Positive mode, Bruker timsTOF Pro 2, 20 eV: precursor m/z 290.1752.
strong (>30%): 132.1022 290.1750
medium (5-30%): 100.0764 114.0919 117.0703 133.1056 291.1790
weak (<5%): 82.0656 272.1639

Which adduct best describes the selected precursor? [M+H]+. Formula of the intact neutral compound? C17H23NO3. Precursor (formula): C17H24NO3+. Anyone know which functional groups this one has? amide; alcohol; methoxy; benzene ring; pyrrolidine. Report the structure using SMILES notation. COC1CC(CO)N(C(=O)CCC=Cc2ccccc2)C1. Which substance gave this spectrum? 1-[(2S,4R)-2-(hydroxymethyl)-4-methoxypyrrolidin-1-yl]-5-phenylpent-4-en-1-one.
